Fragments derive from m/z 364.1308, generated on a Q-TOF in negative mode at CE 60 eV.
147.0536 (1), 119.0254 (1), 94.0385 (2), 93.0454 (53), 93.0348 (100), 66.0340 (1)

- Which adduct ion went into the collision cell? [M-H]-
- Composition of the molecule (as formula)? C20H19N3O4
- Loss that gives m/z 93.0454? C15H13NO4
- Canonical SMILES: O=C(CCNC(=O)c1occc1COc1ccccc1)Nc1ccccn1
- Name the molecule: 3-{[3-(phenoxymethyl)furan-2-yl]formamido}-N-(pyridin-2-yl)propanamide
